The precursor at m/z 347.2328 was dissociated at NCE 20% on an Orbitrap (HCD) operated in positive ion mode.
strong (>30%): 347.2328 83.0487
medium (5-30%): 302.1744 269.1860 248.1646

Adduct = [M+H]+
Formula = C20H30N2O3
Groups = amide; tertiary amine; benzene ring; piperazine
Smiles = CCN1CCN(C(=O)COc2cccc(C(C)C)c2)CC12CCOC2
